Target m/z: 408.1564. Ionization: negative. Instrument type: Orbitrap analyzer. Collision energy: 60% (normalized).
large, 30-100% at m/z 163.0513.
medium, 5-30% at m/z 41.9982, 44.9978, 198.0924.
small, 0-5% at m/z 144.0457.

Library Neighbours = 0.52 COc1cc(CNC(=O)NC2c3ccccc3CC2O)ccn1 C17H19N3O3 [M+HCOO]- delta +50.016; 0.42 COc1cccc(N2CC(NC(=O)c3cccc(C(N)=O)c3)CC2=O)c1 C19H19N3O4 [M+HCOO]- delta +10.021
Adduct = [M+HCOO]-
Formula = C21H21N3O3
Diagnostic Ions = 41.9982 = cyanate
Np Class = Alkaloids > Anthranilic acid alkaloids > Benzodiazepine alkaloids
Groups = lactam, ketone, aniline nitrogen, benzene ring, piperazine
Name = Austamide
Smiles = CC1(C)C=CN2C(=O)C3=CCCN3C(=O)C2CC12Nc1ccccc1C2=O
Main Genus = Aspergillus
